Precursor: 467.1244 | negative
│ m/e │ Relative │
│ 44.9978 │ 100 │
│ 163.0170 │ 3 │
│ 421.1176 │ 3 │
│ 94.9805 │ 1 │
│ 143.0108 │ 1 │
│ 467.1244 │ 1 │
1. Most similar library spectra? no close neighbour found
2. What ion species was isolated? [M+HCOO]-
3. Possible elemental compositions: C21H18F4N2O3 (+2.0 ppm), C13H26O15 (-2.3 ppm), C10H22Cl2F2N10O2 (-2.5 ppm); 112 CHNOPSFCl formulas within 5 ppm
4. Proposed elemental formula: C21H18F4N2O3
5. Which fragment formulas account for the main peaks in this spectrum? 421.1176 C21H17F4N2O3-
6. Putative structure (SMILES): O=C1NCC2(CCN(C(=O)C(F)(F)c3cc(F)cc(F)c3)CC2)Oc2ccccc21
7. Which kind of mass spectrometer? Orbitrap ID-X
8. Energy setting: stepped or merged NCE 15/20/60
